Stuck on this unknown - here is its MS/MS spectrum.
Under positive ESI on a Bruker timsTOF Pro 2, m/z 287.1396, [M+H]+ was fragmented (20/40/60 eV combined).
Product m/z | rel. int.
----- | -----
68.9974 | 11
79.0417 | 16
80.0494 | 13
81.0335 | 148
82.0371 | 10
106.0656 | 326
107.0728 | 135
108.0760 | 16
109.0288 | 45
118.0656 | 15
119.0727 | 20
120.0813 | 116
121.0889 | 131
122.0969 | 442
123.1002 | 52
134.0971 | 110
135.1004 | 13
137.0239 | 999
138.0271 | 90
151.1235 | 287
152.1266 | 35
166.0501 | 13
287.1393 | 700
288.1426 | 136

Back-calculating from [M+H]+, 287.1396 - 1.0073 yields a neutral mass of 286.1323 Da.
My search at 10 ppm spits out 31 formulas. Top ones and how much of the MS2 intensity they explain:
C13H19FN2O4 -2.0 ppm, 84%
C16H18N2O3 +2.0 ppm, 84%
C13H22N2O3S -9.8 ppm, 84%
Candidate C16H18N2O3 preferred (+2.0 ppm, RDBE 9); candidates such as C13H19FN2O4 achieve the same coverage only with more heteroatom kinds.
Fragment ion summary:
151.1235 C9H15N2+, loss of C7H4O3
137.0239 C7H5O3+, loss of C9H14N2
134.0971 C9H12N+, loss of C7H7NO3
122.0969 C8H12N+, loss of C8H7NO3
121.0889 C8H11N+, loss of C8H8NO3
120.0813 C8H10N+, loss of C8H9NO3
109.0288 C6H5O2+, loss of C10H14N2O
106.0656 C7H8N+, loss of C9H11NO3
81.0335 C5H5O+, loss of C11H14N2O2
The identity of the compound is c1(C(=O)NCC(C)(C)c2ccncc2)ccc(O)cc1O, formula C16H18N2O3.
